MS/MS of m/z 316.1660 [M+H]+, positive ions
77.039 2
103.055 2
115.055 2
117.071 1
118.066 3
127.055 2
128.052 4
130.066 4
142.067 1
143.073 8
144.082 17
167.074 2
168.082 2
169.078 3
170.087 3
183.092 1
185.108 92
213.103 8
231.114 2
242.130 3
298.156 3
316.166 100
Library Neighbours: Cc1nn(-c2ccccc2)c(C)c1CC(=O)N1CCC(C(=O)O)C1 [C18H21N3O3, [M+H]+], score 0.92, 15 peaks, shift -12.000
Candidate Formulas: C17H21N3O3 (+1.4 ppm), C11H27Cl2N5O (-1.7 ppm), C16H26ClNO3 (-4.4 ppm), C17H21F4N (-7.3 ppm); 34 CHNOPSFCl formulas within 10 ppm
Formula: C17H21N3O3
Fragments: 298.156 C17H20N3O2+, 213.103 C13H13N2O+, 185.108 C12H13N2+, 170.087 C11H10N2+
Groups: carboxylic acid, amide, benzene ring, pyrazole
Name: 3-[2-(3,5-dimethyl-1-phenyl-1H-pyrazol-4-yl)acetamido]-2-methylpropanoic acid
Smiles: Cc1nn(-c2ccccc2)c(C)c1CC(=O)NCC(C)C(=O)O
Instrument: Bruker timsTOF Pro 2
Collision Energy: 20/40/60 eV combined
Ccs: 180.3
